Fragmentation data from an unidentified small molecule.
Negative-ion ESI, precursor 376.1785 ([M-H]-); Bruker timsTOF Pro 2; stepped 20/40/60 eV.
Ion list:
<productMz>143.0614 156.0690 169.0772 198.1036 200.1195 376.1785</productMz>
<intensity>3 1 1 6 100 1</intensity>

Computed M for [M-H]-: 376.1785 + 1.0073 = 377.1858
formula_candidates=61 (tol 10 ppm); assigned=C21H23N5O2; error=+1.6 ppm; rdbe=13
Top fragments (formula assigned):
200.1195 C12H14N3-, loss of C9H8N2O2
198.1036 C12H12N3-, loss of C9H10N2O2
Explained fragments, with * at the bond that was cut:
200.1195 *N1CCC(c2nc3ccccc3[nH]2)CC1
198.1036 *N1CCC(c2nc3ccccc3[nH]2)CC1
The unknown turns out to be 4-(1H-1,3-benzodiazol-2-yl)-N-[(4-carbamoylphenyl)methyl]piperidine-1-carboxamide; its formula is C21H23N5O2 and its SMILES is C1CN(C(=O)NCc2ccc(C(N)=O)cc2)CCC1c1nc2ccccc2[nH]1.
